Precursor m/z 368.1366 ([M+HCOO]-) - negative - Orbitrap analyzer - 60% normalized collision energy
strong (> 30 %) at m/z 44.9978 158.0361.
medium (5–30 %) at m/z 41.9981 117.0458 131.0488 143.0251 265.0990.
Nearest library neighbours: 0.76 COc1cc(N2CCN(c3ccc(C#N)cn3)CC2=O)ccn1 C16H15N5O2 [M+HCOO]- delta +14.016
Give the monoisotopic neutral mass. 323.1382
What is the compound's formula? C17H17N5O2
Are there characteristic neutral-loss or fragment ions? 41.9981 = cyanate
Functional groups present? amide; methoxy; benzene ring
2D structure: COC(C(=O)Nc1cccc(-c2nnnn2C)c1)c1ccccc1
What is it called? 2-methoxy-N-[3-(1-methyl-1H-1,2,3,4-tetrazol-5-yl)phenyl]-2-phenylacetamide
